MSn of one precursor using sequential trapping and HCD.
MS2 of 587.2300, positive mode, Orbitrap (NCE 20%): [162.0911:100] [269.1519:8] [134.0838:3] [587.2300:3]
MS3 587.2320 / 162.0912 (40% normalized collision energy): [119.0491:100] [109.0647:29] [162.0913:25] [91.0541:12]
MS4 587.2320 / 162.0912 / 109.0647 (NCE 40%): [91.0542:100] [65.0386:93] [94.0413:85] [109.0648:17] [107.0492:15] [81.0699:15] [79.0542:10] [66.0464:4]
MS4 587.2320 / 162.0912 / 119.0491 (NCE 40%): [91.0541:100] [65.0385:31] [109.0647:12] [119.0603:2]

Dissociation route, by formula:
C32H35N4O5S+, minus C22H23N3O4S gives C10H12NO+, minus C3H3N gives C7H9O+
C32H35N4O5S+, minus C22H23N3O4S gives C10H12NO+, minus C2H5N gives C8H7O+
Adduct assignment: [M+H]+
Formula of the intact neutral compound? C32H34N4O5S
Which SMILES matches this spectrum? COc1ccc(-c2cccc(C(=O)N(C)C)c2)cc1S(=O)(=O)Nc1cccc(NCCNC(=O)c2cccc(C)c2)c1
Which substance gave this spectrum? Orexin 2 Receptor Agonist
